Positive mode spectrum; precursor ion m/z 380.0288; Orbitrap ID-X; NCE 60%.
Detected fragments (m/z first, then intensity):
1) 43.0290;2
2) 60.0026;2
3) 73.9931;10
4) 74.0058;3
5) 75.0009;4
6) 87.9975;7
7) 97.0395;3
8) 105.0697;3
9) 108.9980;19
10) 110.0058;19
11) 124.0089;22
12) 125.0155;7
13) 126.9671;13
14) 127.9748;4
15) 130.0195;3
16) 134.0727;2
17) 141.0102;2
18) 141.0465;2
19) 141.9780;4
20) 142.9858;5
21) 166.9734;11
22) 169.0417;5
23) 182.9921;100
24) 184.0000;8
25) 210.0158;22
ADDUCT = [M+H]+
FORMULA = C16H14ClN3O2S2
SMILES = Cc1cc(Cl)ccc1OC(C)C(=O)Nc1nnc(-c2cccs2)s1
